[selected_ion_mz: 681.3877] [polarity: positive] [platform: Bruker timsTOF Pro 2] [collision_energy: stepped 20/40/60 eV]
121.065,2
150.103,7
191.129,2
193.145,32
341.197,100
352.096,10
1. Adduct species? [2M+H]+
2. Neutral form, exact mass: 340.1899
3. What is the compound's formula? C19H24N4O2
4. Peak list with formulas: 341.197 C19H25N4O2+, 193.145 C10H17N4+, 150.103 C8H12N3+
5. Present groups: amide; methoxy; benzene ring; piperazine; pyrimidine
6. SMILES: O=C(Cc1cccc(OC)c1)N1CCN(c2ncc(C)c(C)n2)CC1
